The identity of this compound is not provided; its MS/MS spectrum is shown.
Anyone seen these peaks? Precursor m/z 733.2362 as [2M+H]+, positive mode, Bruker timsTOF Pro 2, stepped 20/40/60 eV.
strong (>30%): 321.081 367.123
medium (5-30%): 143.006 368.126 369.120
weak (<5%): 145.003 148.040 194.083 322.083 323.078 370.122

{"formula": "C18H20ClFN2O3", "smiles": "CCOC(=O)c1[nH]c(C)c(C(=O)N(C)Cc2c(F)cccc2Cl)c1C"}
